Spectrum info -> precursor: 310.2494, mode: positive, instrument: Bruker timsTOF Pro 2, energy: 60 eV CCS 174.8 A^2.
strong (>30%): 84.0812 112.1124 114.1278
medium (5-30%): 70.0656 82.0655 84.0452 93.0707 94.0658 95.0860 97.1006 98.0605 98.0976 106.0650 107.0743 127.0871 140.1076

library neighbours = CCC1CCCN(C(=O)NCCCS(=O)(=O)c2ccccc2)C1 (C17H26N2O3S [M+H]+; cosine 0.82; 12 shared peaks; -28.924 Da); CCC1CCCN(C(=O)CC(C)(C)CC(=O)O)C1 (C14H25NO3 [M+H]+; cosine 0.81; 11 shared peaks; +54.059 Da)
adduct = [M+H]+
candidate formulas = C10H31N9S (-0.6 ppm), C17H31N3O2 (+1.6 ppm), C14H32FN3O3 (-2.1 ppm), C10H28FN9O (+6.6 ppm), C15H30F3N3 (+9.5 ppm); 6 CHNOPSFCl formulas within 10 ppm
formula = C17H31N3O2
fragments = 140.1076 C8H14NO+, 114.1278 C7H16N+, 112.1124 C7H14N+, 95.0860 C7H11+, 84.0812 C5H10N+
smiles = CC(C)C(=O)N1CCC(NC(=O)N2CCCCCCC2)CC1
